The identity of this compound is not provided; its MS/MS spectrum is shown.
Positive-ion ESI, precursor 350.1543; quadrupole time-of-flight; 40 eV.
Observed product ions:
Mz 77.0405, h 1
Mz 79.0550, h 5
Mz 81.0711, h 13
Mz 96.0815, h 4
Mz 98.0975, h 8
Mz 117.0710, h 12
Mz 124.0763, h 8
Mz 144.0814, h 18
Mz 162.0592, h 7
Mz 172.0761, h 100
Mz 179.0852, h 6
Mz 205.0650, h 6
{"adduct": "[M+H]+", "formula": "C17H23N3O3S", "smiles": "NS(=O)(=O)CC1CCCN(C(=O)c2cc3c(C)cc(C)cc3[nH]2)C1"}
